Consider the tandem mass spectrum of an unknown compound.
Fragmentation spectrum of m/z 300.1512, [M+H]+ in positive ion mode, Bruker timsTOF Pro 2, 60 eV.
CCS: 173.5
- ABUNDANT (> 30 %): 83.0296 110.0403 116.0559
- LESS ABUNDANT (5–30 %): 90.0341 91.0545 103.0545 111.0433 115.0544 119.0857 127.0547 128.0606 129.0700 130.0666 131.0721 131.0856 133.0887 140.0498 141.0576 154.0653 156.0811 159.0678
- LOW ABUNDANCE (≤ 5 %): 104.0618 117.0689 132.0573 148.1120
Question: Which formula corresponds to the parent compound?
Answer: C17H18FN3O
Question: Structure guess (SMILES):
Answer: Cc1ccc2c(c1)CCN(C(=O)NCc1ncccc1F)C2
